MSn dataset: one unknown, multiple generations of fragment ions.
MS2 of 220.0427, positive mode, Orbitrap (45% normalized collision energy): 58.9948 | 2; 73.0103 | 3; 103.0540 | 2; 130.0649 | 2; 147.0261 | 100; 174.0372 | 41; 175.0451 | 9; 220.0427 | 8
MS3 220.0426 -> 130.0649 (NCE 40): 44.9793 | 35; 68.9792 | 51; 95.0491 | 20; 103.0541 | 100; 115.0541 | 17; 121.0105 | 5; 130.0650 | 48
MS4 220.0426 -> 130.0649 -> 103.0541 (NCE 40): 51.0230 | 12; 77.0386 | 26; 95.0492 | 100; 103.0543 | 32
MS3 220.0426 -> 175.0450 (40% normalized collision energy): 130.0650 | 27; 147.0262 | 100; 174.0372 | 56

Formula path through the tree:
C11H10NO2S+ -(CHO2)-> C10H9NS+
Adduct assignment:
[M+H]+
Suggest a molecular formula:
C11H9NO2S
2D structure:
O=C(O)Cc1scnc1-c1ccccc1
